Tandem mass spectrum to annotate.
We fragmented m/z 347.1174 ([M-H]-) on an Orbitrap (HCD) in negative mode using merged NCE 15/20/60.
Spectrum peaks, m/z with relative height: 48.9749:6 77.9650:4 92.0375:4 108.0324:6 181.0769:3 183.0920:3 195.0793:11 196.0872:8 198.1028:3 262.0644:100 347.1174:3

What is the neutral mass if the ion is [M-H]-? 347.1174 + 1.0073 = 348.1247 Da.
Neutral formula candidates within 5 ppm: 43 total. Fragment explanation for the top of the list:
C10H21N8O2PS +0.3 ppm, 100%
C11H20F4N4O2S +1.1 ppm, 100%
C17H21N2O4P +2.2 ppm, 93%
C16H20N4O3S -2.7 ppm, 100%
C16H17FN4O4 +3.7 ppm, 93%
Rather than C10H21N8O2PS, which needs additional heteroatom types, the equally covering C16H20N4O3S is selected (-2.7 ppm, RDBE 9).
Identify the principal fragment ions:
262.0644 C12H12N3O2S-, loss of C4H7NO
92.0375 C5H4N2-, loss of C11H15N2O3S
77.9650 NO2S-, loss of C16H19N3O
48.9749 HOS-, loss of C16H18N4O2
Bond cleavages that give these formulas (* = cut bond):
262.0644 *NS(=O)(=O)c1cnccc1Nc1cccc(C)c1
92.0375 *Nc1ccncc1*
77.9650 *NS(*)(=O)=O
The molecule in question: Torasemide (C16H20N4O3S), SMILES Cc1cccc(Nc2ccncc2S(=O)(=O)NC(=O)NC(C)C)c1.
